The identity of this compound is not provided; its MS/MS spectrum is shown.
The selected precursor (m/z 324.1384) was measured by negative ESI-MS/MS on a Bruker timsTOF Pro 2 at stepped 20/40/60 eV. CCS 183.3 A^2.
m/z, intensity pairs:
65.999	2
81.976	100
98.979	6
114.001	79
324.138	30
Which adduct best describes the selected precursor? [M-H]-. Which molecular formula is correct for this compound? C15H23N3O3S. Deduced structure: COc1cc(C(=O)NC2CC(N3CCOCC3)C2(C)C)sn1.
